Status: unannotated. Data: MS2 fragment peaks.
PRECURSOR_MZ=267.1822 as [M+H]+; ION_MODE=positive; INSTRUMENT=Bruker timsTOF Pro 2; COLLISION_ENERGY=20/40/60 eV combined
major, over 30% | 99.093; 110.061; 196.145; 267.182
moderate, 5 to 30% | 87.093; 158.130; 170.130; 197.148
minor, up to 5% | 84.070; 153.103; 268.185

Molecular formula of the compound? C13H22N4O2. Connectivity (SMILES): CNCC(=O)N1CCN(Cc2nc(C)c(C)o2)CC1. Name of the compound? 1-{4-[(4,5-dimethyl-1,3-oxazol-2-yl)methyl]piperazin-1-yl}-2-(methylamino)ethan-1-one.
